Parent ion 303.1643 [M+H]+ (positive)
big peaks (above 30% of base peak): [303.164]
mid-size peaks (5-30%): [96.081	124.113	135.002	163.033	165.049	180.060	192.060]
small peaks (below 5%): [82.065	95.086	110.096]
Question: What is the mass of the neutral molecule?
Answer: 302.1565
Question: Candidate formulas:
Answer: C16H22N4S (+1.7 ppm), C14H24FN2O2P (+3.6 ppm), C13H26N4S2 (-9.5 ppm); 20 CHNOPSFCl formulas within 10 ppm
Question: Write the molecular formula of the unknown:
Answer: C16H22N4S
Question: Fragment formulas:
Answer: 192.060 C9H10N3S+; 180.060 C8H10N3S+; 165.049 C8H9N2S+; 163.033 C8H7N2S+; 135.002 C6H3N2S+; 124.113 C8H14N+; 96.081 C6H10N+; 82.065 C5H8N+
Question: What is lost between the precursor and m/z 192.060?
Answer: C7H13N
Question: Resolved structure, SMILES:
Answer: CCc1nc(NCC2(C3CC3)CCNC2)c2ccsc2n1
Question: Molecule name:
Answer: N-[(3-cyclopropylpyrrolidin-3-yl)methyl]-2-ethylthieno[2,3-d]pyrimidin-4-amine
Question: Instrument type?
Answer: Bruker timsTOF Pro 2
Question: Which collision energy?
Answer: 20/40/60 eV combined
Question: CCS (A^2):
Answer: 172.4
